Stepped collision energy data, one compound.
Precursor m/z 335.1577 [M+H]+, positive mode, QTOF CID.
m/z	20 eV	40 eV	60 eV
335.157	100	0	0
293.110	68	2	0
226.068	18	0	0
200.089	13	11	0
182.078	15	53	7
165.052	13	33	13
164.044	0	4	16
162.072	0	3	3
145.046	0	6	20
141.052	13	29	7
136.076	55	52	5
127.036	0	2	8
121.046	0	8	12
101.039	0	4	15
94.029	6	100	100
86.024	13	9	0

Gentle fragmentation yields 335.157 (C18H21F2N2O2+) as the main ion, while stronger fragmentation makes 94.029 (C5H4NO+) the main ion.
FORMULA: C18H20F2N2O2
SMILES: C(=O)(c1cccn1C(C)C)N1CC(O)CC1c1cc(F)ccc1F
